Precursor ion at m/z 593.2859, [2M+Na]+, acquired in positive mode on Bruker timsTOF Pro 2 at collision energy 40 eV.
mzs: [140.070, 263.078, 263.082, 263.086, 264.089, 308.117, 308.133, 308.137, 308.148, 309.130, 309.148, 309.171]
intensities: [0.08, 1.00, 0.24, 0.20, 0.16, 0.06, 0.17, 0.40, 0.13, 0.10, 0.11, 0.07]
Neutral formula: C16H19N3O2. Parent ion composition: C32H38N6NaO4+. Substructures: urea, benzene ring, pyridine. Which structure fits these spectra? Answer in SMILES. CCNC(=O)Nc1cccn(Cc2ccc(C)cc2)c1=O.
